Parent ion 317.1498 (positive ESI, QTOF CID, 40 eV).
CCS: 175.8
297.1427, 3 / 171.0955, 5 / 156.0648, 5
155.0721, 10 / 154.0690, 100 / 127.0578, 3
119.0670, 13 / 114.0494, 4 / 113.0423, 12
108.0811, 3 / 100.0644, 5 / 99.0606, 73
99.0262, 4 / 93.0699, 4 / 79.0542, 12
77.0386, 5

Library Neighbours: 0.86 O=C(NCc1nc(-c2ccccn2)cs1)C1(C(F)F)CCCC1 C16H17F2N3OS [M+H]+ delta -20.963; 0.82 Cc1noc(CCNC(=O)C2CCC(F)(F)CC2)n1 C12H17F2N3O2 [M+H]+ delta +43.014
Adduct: [M+H]+
Neutral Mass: 316.1421
Formula: C15H22F2N2OS
Smiles: CC(C)(C)c1csc(CNC(=O)C2CCC(F)(F)CC2)n1
Name: N-[(4-tert-butyl-1,3-thiazol-2-yl)methyl]-4,4-difluorocyclohexane-1-carboxamide
